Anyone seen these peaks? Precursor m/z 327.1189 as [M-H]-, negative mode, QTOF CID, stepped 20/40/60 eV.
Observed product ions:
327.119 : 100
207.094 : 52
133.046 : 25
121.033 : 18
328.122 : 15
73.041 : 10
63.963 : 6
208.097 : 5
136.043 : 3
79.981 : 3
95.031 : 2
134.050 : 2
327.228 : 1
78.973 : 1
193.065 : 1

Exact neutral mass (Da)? 328.1257. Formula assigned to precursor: C15H20FN2O3S-. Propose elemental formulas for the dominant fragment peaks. 207.094 C11H12FN2O-; 133.046 C9H6F-; 121.033 C4H9O2S-. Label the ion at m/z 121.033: C4H9O2S-. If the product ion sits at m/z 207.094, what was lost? C4H8O2S. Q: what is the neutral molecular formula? C15H21FN2O3S. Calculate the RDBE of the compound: 6. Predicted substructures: amide, sulfonamide, benzene ring, aryl fluoride. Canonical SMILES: CCCCS(=O)(=O)NCC(=O)NC1CCc2c(F)cccc21.
